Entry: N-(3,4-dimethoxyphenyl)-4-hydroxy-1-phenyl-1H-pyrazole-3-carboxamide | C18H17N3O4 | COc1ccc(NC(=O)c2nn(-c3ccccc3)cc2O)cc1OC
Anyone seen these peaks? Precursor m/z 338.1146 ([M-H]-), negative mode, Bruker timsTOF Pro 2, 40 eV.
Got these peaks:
{308.067, 1.00}
{280.072, 0.19}
{265.062, 0.04}
{264.078, 0.04}
{237.068, 0.02}
{184.051, 0.03}
{161.035, 0.02}
{150.019, 0.07}
{149.012, 0.04}
{134.025, 0.04}
{133.017, 0.03}
{122.024, 0.28}
Ion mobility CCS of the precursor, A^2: 199.4
